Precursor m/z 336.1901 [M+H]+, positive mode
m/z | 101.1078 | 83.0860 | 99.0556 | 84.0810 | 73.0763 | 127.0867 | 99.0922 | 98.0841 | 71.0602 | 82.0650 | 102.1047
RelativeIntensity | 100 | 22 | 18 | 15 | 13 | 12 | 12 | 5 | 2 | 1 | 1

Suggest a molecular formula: C15H24F3N3O2. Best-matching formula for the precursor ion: C15H25F3N3O2+. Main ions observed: 127.0867 C6H11N2O+, 101.1078 C5H13N2+, 99.0922 C5H11N2+, 99.0556 C4H7N2O+, 98.0841 C5H10N2+, 84.0810 C5H10N+, 83.0860 C6H11+, 73.0763 C3H9N2+. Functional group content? amide; urea; trifluoromethyl. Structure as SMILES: C(=O)(NCC(F)(F)F)N1CCCN(C(=O)CC2CCCC2)CC1. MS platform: Bruker timsTOF Pro 2. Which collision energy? 60 eV. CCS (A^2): 170.7.
